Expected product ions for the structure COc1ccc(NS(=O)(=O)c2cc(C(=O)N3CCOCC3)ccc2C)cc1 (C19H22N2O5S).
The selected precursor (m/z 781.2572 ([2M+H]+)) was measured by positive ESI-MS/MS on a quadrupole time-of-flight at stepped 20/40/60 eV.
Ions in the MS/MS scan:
mz           Int. (%)     Ion
--------------------------------------
108.044      3            C6H6NO+
122.059      4            C7H8NO+
327.170      17
391.132      100          C19H23N2O5S+
CCS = 259.7
